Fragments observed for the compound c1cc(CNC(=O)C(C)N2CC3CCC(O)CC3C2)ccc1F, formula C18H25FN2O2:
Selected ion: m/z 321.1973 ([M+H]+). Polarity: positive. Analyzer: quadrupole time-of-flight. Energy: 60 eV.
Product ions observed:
strong (>30%): 168.1391
medium (5-30%): 150.1285 79.0552 95.0864 91.0550 107.0863 81.0706 109.0456
CCS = 179.9
